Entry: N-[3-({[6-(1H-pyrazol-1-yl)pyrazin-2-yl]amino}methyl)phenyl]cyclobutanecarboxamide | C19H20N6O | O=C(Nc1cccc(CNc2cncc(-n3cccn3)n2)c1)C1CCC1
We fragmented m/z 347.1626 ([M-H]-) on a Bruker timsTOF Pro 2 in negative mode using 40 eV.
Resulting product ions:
+++, >30% at m/z 319.133 [C17H15N6O-]; 160.063 [C7H6N5-]; 238.110; 265.121 [C14H13N6-].
++, 5-30% at m/z 187.100; 347.164 [C19H19N6O-]; 292.121 [C16H14N5O-]; 251.095 [C14H11N4O-]; 145.052 [C7H5N4-]; 146.061 [C9H8NO-]; 159.068 [C8H7N4-]; 67.030 [C3H3N2-].
Ion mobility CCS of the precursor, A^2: 196.8
